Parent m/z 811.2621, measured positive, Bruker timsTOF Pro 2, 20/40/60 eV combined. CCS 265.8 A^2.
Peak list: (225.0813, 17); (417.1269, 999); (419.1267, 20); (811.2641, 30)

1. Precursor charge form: [2M+Na]+
2. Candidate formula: C19H23FN2O4S
